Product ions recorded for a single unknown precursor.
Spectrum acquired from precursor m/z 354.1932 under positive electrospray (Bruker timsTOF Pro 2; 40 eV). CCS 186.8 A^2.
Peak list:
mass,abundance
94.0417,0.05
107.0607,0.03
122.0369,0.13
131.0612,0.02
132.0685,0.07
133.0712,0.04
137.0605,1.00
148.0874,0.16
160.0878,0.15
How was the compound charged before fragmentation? [M+H]+
What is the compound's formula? C19H23N5O2
Which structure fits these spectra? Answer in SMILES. COc1cc(CNc2cccc(-n3nnnc3C)c2)ccc1OC(C)C
